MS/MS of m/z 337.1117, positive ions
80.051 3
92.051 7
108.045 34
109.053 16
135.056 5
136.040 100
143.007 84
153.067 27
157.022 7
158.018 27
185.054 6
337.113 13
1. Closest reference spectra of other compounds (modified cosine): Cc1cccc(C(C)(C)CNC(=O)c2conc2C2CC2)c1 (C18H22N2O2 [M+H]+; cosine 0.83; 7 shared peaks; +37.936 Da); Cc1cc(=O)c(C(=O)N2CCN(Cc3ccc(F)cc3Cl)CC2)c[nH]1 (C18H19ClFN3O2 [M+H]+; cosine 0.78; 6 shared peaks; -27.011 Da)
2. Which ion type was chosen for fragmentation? [M+H]+
3. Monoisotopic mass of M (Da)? 336.1041
4. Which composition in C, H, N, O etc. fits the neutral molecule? C17H18ClFN2O2
5. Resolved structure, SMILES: CC(C)C(NC(=O)c1c[nH]c(=O)cc1C)c1ccc(Cl)cc1F
6. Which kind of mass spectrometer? Bruker timsTOF Pro 2
7. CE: 40 eV
8. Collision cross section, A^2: 185.6
